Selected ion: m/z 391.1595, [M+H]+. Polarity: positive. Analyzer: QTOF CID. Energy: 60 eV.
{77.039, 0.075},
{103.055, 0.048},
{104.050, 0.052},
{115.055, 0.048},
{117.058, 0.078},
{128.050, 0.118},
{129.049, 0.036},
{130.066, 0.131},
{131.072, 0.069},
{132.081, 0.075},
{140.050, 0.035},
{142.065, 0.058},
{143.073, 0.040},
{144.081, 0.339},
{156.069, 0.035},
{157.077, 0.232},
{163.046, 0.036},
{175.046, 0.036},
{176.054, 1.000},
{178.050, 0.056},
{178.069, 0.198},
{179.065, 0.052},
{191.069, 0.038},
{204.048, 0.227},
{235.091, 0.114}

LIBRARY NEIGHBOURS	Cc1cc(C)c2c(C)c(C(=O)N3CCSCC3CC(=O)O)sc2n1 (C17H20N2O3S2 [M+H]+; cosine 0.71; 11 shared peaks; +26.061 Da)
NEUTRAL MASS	390.1514
FORMULA	C22H22N4OS
DIAGNOSTIC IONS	77.039 = phenyl
GROUPS	amide, benzene ring, pyridine, thiophene, pyrazole
SMILES	Cc1cc(C)c2c(C)c(C(=O)N(C)Cc3cnn(-c4ccccc4)c3)sc2n1
